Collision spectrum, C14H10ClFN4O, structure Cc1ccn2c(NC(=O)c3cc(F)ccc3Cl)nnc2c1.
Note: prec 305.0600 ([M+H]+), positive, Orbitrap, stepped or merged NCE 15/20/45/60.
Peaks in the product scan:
mz = [93.057, 108.068, 111.024, 112.031, 147.000, 149.082, 156.985, 156.996, 305.060];
ab = [2, 2, 6, 3, 4, 3, 90, 17, 100];
ann = ["", "", "", "", "", "C7H9N4+", "C7H3ClFO+", "", "C14H11ClFN4O+"]
